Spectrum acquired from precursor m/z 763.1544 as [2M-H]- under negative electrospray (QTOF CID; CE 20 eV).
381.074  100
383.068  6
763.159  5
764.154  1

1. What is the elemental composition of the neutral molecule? C14H17F3N2O5S
2. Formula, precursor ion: C28H33F6N4O10S2-
